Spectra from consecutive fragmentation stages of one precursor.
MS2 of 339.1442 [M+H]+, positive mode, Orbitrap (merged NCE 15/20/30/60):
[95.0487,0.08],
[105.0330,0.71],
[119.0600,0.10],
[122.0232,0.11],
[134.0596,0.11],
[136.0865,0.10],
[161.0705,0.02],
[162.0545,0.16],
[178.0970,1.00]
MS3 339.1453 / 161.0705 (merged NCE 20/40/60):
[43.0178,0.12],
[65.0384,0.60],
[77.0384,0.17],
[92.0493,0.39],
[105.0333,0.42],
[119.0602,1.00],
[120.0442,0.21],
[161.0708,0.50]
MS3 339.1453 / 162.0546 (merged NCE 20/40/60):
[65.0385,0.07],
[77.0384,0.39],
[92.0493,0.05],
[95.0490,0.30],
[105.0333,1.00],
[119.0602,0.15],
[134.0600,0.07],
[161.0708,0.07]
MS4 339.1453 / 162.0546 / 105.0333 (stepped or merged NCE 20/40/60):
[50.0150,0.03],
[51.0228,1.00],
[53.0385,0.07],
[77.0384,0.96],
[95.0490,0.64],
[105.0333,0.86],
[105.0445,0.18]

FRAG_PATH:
C18H19N4O3+, minus C9H10N2O2 gives C9H9N2O+
C18H19N4O3+, minus C9H11N3O gives C9H8NO2+, minus C2H3NO gives C7H5O+
{"formula": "C18H18N4O3", "smiles": "c1(NC(C)=O)ccc(C=NNC(=O)CNC(=O)c2ccccc2)cc1"}
